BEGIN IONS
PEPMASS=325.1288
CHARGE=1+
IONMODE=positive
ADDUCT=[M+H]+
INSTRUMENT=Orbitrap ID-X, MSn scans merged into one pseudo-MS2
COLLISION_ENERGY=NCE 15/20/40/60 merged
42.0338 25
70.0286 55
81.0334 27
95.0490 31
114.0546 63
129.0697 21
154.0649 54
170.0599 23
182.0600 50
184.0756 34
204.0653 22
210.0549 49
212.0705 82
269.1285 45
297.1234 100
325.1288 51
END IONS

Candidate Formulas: C9H20N6O5S (-0.2 ppm), C17H24O2S2 (-0.8 ppm), C16H20O7 (+1.9 ppm), C17H16N4O3 (-2.2 ppm), C11H21ClN4O5 (+4.6 ppm); 26 CHNOPSFCl formulas within 5 ppm
Formula: C17H16N4O3
Fragments: 114.0546 C5H8NO2+, 81.0334 C5H5O+, 70.0286 C3H4NO+
Groups: amide; benzene ring; morpholine; furan
Smiles: O=C(c1nnn(-c2ccccc2)c1-c1ccco1)N1CCOCC1
